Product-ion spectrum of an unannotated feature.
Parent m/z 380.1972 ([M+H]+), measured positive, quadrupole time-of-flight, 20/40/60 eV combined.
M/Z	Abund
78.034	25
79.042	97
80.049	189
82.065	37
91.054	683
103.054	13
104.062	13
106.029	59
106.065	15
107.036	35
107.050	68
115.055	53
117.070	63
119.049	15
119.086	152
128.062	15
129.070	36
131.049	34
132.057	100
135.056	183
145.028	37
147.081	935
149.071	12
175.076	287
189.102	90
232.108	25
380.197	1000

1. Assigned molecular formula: C22H25N3O3
2. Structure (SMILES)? COc1ccccc1C1(C(=O)NC2CCN(C(=O)c3ccncc3)CC2)CC1
